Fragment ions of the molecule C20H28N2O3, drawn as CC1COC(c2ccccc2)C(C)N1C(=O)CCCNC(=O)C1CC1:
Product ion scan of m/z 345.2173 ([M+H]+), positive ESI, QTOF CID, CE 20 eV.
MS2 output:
productMz <- c(69.034, 87.044, 133.065, 154.087, 174.129, 192.139, 211.145, 225.081, 260.165, 345.218)
relInt <- c(16, 4, 3, 28, 4, 54, 5, 10, 5, 100)
label <- c("C4H5O+", NA, "C9H9O+", "C8H12NO2+", "C12H16N+", "C12H18NO+", "C11H19N2O2+", "C14H11NO2+", "C16H22NO2+", "C20H29N2O3+")
